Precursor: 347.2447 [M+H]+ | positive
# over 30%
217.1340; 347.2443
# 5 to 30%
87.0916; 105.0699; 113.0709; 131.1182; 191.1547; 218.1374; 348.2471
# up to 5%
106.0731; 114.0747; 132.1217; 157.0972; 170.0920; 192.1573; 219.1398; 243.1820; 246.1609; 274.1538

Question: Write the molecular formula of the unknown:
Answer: C19H30N4O2
Question: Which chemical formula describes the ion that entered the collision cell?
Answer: C19H31N4O2+
Question: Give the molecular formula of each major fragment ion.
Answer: 217.1340 C13H17N2O+, 191.1547 C12H19N2+, 131.1182 C6H15N2O+, 113.0709 C5H9N2O+, 105.0699 C8H9+
Question: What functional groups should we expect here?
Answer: amide, tertiary amine, urea, benzene ring, pyrrolidine
Question: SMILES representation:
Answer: CCN(CC)C(=O)CNC(=O)NC1CCN(C(C)c2ccccc2)C1
Question: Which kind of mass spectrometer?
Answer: Bruker timsTOF Pro 2
Question: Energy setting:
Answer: 20 eV
Question: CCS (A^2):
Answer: 189.7
